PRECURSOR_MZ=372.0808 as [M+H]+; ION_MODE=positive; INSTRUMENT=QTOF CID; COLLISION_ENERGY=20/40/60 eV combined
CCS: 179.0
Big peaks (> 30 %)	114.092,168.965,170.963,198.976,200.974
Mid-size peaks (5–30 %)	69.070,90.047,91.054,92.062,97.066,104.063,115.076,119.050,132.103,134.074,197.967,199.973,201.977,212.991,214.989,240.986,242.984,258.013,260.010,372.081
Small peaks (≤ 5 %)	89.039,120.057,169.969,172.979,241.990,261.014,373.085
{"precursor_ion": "C16H23BrNO4+", "formula": "C16H22BrNO4", "smiles": "COc1ccc(Br)cc1CCC(=O)NC(C)(C)CCC(=O)O"}
